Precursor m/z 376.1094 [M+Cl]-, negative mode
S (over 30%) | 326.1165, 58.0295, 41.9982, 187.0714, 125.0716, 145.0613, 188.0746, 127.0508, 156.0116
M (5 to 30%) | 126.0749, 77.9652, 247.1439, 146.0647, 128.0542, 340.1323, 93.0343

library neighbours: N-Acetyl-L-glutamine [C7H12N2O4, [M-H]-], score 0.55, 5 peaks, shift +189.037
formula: C15H23N3O4S
diagnostic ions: 41.9982 = cyanate
name: Levosulpiride
smiles: N(CC1CCCN1CC)C(=O)c1cc(S(N)(=O)=O)ccc1OC
instrument: Orbitrap ID-X, MSn scans merged into one pseudo-MS2
collision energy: merged NCE 15/20/40/60
